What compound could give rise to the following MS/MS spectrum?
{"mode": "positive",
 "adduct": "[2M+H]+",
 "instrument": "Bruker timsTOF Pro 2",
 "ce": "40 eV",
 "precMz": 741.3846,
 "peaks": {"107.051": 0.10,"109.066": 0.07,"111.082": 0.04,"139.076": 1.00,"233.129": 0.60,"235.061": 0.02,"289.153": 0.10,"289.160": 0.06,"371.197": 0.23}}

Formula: C21H26N2O4
Groups: amide, methoxy, benzene ring, piperidine, furan
Smiles: COCC(NC(=O)C1CCN(C(=O)c2ccccc2)CC1)c1ccc(C)o1
